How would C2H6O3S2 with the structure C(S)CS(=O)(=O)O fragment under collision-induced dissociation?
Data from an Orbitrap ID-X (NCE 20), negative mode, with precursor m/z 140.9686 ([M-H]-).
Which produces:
>30%: 80.965 [HO3S-],140.969 [C2H5O3S2-] | 5-30%: 79.957 [O3S-] | <5%: 138.953
